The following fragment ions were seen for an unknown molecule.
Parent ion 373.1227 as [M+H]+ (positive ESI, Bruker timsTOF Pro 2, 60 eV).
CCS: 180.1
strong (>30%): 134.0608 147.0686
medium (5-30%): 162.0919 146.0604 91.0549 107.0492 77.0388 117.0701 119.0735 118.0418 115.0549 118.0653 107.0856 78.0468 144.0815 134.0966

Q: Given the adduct [M+H]+, what is the neutral mass? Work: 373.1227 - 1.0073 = 372.1154 Da.
Elemental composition C19H20N2O4S (+2.8 ppm, RDBE 11), picked from 127 formulas within 10 ppm.
Here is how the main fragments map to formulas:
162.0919 C10H12NO+, loss of C9H9NO3S
147.0686 C9H9NO+, loss of C10H12NO3S
146.0604 C9H8NO+, loss of C10H13NO3S
134.0608 C8H8NO+, loss of C11H13NO3S
119.0735 C8H9N+, loss of C11H12NO4S
117.0701 C9H9+, loss of C10H12N2O4S
107.0492 C7H7O+, loss of C12H14N2O3S
91.0549 C7H7+, loss of C12H14N2O4S; benzyl/tropylium
77.0388 C6H5+, loss of C13H16N2O4S; phenyl
The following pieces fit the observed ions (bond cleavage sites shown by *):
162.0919 *N1CC(C)Oc2ccc(C)cc21
147.0686 *c1ccc2c(c1)C(=O)NCC2
146.0604 *c1ccc2c(c1)C(=O)NCC2
107.0492 *Oc1ccc(C)cc1*
Compound: O=C1NCCc2ccc(S(=O)(=O)N3CC(C)Oc4ccc(C)cc43)cc21; Formula: C19H20N2O4S
Stereo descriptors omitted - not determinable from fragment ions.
